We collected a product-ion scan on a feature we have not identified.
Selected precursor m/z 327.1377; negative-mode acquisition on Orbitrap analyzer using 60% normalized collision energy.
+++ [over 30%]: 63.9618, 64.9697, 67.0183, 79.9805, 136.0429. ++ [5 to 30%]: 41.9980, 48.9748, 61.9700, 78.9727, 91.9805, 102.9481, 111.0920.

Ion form [M-H]-; neutral M computed as 327.1377 + 1.0073 = 328.1450.
A 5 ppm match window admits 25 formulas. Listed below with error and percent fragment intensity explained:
C10H25ClN6O2S +0.5 ppm, 98%
C9H25N6O3PS +1.0 ppm, 98%
C15H24N2O4S -2.1 ppm, 98%
Result: C15H24N2O4S (-2.1 ppm, RDBE 5). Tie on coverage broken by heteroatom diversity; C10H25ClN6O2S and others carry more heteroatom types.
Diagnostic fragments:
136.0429 C4H10NO2S-, loss of C11H13NO2
91.9805 CH2NO2S-, loss of C14H21NO2
79.9805 H2NO2S-, loss of C15H21NO2
78.9727 HNO2S-, loss of C15H22NO2
67.0183 C4H3O-, loss of C11H20N2O3S
64.9697 HO2S-, loss of C15H22N2O2
63.9618 O2S-, loss of C15H23N2O2
61.9700 NOS-, loss of C15H23NO3
41.9980 CNO-, loss of C14H23NO3S; cyanate
These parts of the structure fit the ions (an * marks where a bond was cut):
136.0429 *NS(=O)(=O)CCCC
79.9805 *NS(*)(=O)=O
78.9727 *NS(*)(=O)=O
67.0183 *c1ccoc1
It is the C15H24N2O4S compound drawn as CCCCS(=O)(=O)NCC1CCN(C(=O)c2ccoc2)CC1.
